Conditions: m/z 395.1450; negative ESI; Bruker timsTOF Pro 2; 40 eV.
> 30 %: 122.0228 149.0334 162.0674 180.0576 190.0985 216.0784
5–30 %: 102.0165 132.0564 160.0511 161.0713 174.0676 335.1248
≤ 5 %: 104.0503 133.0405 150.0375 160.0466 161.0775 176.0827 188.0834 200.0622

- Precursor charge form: [M-H]-
- Exact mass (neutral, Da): 396.1522
- Report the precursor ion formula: C17H18F3N6O2-
- Formula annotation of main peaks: 216.0784 C11H10N3O2-; 180.0576 C8H7FN3O-; 149.0334 C5H4F3N2-
- Fragment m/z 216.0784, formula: C11H10N3O2-
- The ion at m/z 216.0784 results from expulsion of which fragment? C6H8F3N3
- Which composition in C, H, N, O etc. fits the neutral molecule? C17H19F3N6O2
- Calc. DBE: 10
- Which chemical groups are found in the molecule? amide; pyrazole; pyrimidine; trifluoromethyl
- Proposed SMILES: N(Cc1c(C(F)(F)F)cnn1C)C(=O)CCc1c(C)nc2cc(O)nn2c1C
